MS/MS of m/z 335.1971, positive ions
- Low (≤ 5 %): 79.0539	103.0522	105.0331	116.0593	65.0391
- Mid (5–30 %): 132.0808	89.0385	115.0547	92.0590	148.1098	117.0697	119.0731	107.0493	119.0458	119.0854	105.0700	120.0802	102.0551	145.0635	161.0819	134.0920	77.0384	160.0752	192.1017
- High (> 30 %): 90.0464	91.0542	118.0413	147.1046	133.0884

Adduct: [M+H]+
Formula: C18H26N2O4
Fragments: 147.1046 C10H13N+; 133.0884 C9H11N+; 132.0808 C9H10N+; 118.0413 C8H6O+; 115.0547 C9H7+; 91.0542 C7H7+; 90.0464 C7H6+; 89.0385 C7H5+
Diagnostic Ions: 91.0542 = benzyl/tropylium
Name: 2-(1-{4-[(2,6-dimethylmorpholin-4-yl)methyl]phenyl}-N-methylformamido)propanoic acid
Smiles: CC1CN(Cc2ccc(C(=O)N(C)C(C)C(=O)O)cc2)CC(C)O1
Instrument: Bruker timsTOF Pro 2
Collision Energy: 60 eV
Ccs: 191.0
